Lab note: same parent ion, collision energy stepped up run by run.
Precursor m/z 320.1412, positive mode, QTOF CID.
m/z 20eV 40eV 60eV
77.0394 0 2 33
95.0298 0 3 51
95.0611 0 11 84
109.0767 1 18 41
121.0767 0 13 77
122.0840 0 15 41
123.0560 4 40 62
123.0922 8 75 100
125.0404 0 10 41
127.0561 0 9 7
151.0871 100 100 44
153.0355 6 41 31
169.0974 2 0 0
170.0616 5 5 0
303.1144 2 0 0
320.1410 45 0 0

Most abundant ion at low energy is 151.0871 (C8H11N2O+); at high energy it is 123.0922 (C7H11N2+).
1. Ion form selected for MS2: [M+H]+
2. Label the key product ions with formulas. 153.0355 C8H6FO2+; 151.0871 C8H11N2O+; 125.0404 C7H6FO+; 123.0922 C7H11N2+; 122.0840 C7H10N2+; 95.0298 C6H4F+
3. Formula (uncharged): C16H18FN3O3
4. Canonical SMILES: COc1cc(C(=O)NC2(c3nc(C)c[nH]3)CCOC2)ccc1F
